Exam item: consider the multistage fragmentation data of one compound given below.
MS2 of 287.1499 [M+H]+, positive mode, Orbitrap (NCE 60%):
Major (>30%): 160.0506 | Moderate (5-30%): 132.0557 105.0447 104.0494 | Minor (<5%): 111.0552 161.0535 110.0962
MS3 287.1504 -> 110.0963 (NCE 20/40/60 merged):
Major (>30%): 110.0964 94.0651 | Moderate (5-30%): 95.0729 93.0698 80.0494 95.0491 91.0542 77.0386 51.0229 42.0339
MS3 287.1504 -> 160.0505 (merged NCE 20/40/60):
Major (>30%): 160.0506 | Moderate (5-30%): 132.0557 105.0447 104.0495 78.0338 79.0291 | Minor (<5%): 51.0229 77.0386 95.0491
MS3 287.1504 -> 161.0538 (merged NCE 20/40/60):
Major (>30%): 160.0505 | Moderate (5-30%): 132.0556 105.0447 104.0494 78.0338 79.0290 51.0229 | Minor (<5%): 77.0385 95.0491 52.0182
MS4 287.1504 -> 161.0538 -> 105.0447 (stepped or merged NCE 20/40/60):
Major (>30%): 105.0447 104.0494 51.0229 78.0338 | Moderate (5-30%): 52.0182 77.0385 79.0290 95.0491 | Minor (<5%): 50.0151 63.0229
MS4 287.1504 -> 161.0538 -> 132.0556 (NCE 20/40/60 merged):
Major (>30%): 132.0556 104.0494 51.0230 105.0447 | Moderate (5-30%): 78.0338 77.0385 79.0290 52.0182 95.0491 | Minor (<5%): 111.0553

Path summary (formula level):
C15H19N4O2+ -(C8H7N3O2)-> C7H12N+
C15H19N4O2+ -(C7H13NO)-> C8H6N3O+
- Elemental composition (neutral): C15H18N4O2
- Give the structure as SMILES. CC1(C)OCC2CC21NC(=O)c1cnn2ccc(N)cc12
